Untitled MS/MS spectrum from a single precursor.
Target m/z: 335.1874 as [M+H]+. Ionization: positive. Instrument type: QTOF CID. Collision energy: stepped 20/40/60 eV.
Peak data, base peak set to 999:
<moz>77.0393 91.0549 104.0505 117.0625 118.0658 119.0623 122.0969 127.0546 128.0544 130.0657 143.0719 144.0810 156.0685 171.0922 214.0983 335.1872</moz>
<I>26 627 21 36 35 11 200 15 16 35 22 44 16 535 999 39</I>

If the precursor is [M+H]+, then M = 335.1874 - 1.0073 = 334.1801 Da.
Taking C20H22N4O from the 31 candidates at 10 ppm (+2.3 ppm error, RDBE 12).
Which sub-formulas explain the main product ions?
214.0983 C12H12N3O+, loss of C8H11N
171.0922 C11H11N2+, loss of C9H12N2O
130.0657 C9H8N+, loss of C11H15N3O
122.0969 C8H12N+, loss of C12H11N3O
118.0658 C8H8N+, loss of C12H15N3O
91.0549 C7H7+, loss of C13H16N4O; benzyl/tropylium
Fragment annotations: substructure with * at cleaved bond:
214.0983 *C(=O)NCCc1ccn(-c2ccccc2)n1
171.0922 *CCc1ccn(-c2ccccc2)n1
122.0969 *N(C)Cc1ccccc1
118.0658 *N(C)Cc1ccccc1
Record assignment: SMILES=CN(Cc1ccccc1)C(=O)NCCc1ccn(-c2ccccc2)n1; formula=C20H22N4O
